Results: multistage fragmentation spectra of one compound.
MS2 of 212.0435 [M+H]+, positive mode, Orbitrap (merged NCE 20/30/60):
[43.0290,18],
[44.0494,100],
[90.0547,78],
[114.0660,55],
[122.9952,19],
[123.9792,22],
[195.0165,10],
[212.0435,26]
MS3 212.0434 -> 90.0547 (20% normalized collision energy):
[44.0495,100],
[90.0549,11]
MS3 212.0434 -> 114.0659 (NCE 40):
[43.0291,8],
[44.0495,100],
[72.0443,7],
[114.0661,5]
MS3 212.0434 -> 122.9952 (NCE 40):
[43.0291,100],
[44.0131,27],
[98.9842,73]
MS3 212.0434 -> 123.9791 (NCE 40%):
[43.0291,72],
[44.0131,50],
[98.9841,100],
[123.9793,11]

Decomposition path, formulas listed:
C4H11N3O5P+ -(CH3N2O3P)-> C3H8NO2+
C4H11N3O5P+ -(H3O4P)-> C4H8N3O+
C4H11N3O5P+ -(C3H7NO2)-> CH4N2O3P+
Which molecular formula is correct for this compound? C4H10N3O5P
How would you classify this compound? Amino acids, peptides, and analogues
Report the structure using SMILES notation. CN(CC(=O)O)C(N)=NP(=O)(O)O
Give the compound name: Phosphocreatine
Occurrence, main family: Hominidae
